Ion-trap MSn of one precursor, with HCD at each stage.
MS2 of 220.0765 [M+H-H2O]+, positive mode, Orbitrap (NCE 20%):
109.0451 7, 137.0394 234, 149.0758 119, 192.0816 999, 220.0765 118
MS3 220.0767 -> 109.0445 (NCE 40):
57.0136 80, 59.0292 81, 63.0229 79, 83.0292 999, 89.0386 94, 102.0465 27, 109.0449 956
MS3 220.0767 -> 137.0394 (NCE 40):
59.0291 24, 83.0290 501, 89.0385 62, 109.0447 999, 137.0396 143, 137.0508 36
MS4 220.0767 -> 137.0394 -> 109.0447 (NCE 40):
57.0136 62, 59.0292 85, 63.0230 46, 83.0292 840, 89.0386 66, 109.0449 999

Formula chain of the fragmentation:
C12H11FNO2+ -(C5H5NO2)-> C7H6F+
C12H11FNO2+ -(C4H5NO)-> C8H6FO+ -(CO)-> C7H6F+
FORMULA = C12H12FNO3
SMILES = Cc1ccc(F)c(C(=O)NC2(C(=O)O)CC2)c1
